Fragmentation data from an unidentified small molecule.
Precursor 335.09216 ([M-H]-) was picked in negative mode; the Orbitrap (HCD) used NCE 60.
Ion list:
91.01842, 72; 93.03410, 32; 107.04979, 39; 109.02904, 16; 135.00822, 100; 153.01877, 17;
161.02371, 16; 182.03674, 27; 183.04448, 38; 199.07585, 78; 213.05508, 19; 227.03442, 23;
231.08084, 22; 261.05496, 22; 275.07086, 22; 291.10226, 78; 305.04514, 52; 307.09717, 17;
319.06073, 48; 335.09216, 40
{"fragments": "319.06073 C19H11O5-; 305.04514 C18H9O5-; 291.10226 C19H15O3-; 107.04979 C7H7O-; 91.01842 C6H3O-", "formula": "C20H16O5", "rdbe": "13", "np_class": "Shikimates and Phenylpropanoids > Isoflavonoids > Isoflavones", "groups": "phenol, benzene ring", "name": "Glabrone", "smiles": "c1c(O)ccc2c(=O)c(-c3ccc4c(c3O)C=CC(C)(C)O4)coc12", "main_genus": "Glycyrrhiza"}
